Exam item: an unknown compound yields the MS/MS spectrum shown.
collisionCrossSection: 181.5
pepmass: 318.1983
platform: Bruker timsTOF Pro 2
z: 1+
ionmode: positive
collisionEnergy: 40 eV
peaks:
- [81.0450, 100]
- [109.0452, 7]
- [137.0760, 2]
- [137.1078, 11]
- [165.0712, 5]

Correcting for [M+H]+, the parent compound comes out at 318.1983 - 1.0073 = 317.1910 Da.
Formula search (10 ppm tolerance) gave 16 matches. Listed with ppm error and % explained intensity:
C15H25F2N3O2 -1.5 ppm, 96%
C18H24FN3O +2.2 ppm, 100%
C16H29FNO2P -3.1 ppm, 96%
C11H21F2N9 +7.0 ppm, 100%
C15H28FN3OS -8.5 ppm, 96%
Both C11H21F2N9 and C18H24FN3O rationalize the MS/MS pattern to the same extent, and the correct formula is C18H24FN3O (+2.2 ppm, RDBE 8).
Here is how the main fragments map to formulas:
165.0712 C10H10FO+, loss of C8H15N3
137.1078 C8H13N2+, loss of C10H12FNO
109.0452 C7H6F+, loss of C11H19N3O; fluorobenzyl
81.0450 C4H5N2+, loss of C14H20FNO
We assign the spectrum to N-[(1-tert-butyl-1H-pyrazol-4-yl)methyl]-7-fluoro-2,3,4,5-tetrahydro-1-benzoxepin-5-amine, formula C18H24FN3O, SMILES CC(C)(C)n1cc(CNC2CCCOc3ccc(F)cc32)cn1.
